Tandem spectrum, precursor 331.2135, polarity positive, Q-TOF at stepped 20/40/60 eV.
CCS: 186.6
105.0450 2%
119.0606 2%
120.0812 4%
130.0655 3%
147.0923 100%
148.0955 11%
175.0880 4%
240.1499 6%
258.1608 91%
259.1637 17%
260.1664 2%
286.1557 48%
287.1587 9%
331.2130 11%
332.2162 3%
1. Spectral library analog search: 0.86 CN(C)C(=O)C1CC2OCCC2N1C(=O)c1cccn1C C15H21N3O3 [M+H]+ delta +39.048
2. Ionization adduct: [M+H]+
3. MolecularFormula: C18H26N4O2
4. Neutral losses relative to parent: C2H7N (dimethylamine or ethylamine) to 286.1557
5. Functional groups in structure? amide; pyridine; pyrrolidine
6. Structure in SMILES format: CCNC(=O)C1(NC(=O)c2cc(N3CCCC3)ccn2)CCCC1
